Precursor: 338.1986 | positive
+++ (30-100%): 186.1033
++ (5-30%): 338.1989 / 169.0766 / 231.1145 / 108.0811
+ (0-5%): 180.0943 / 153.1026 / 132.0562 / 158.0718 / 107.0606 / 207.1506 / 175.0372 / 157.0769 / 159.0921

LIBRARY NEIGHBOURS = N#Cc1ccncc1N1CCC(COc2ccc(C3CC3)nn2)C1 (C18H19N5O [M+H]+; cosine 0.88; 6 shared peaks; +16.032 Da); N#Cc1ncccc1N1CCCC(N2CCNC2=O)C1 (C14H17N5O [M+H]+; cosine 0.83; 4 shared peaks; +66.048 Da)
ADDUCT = [M+H]+
CANDIDATE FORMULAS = C16H32FNOS2 (+1.2 ppm), C19H23N5O (+3.2 ppm), C11H24F5N5O (+3.6 ppm), C13H25F2N5O3 (-3.6 ppm), C19H31NS2 (+4.5 ppm); 11 CHNOPSFCl formulas within 5 ppm
FORMULA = C19H23N5O
FRAGMENTS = 186.1033 C11H12N3+; 169.0766 C11H9N2+
GROUPS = nitrile; pyridine; pyrrolidine
SMILES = C1CC(COc2ccc(C(C)(C)C)nn2)CN1c1cccnc1C#N
INSTRUMENT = Orbitrap ID-X
COLLISION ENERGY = NCE 30%
